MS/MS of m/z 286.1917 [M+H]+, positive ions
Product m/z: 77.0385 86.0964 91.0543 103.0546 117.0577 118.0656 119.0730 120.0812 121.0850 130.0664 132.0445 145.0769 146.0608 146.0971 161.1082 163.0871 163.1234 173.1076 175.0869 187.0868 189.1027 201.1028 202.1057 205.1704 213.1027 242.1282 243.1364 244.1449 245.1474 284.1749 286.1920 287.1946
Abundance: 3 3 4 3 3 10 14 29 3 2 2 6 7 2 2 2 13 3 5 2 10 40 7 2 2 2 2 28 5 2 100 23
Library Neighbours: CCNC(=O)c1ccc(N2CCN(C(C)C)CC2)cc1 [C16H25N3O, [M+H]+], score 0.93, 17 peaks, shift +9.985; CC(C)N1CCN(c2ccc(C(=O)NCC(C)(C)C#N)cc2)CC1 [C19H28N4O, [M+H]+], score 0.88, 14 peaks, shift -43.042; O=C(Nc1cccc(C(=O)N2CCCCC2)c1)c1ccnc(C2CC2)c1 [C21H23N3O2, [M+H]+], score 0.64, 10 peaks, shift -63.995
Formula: C17H23N3O
Fragments: 244.1449 C14H18N3O+, 201.1028 C12H13N2O+, 120.0812 C8H10N+
Neutral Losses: C3H6 (propene) to 244.1449
Groups: amide; tertiary amine; aniline nitrogen; benzene ring; piperazine; alkyne
Smiles: C#CCNC(=O)c1ccc(N2CCN(C(C)C)CC2)cc1
Instrument: Bruker timsTOF Pro 2
Collision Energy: 20/40/60 eV combined
Ccs: 181.6
